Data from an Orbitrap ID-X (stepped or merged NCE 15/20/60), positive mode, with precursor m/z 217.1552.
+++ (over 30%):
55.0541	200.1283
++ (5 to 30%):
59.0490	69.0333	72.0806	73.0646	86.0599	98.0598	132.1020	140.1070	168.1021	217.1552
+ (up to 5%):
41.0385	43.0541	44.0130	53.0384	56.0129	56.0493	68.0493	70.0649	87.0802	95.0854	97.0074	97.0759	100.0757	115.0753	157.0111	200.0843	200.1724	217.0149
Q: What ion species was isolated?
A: [M+H]+
Q: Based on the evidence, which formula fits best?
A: C10H20N2O3
Q: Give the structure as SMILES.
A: C(NC(=O)CCCN)C(C)(C)C(=O)OC
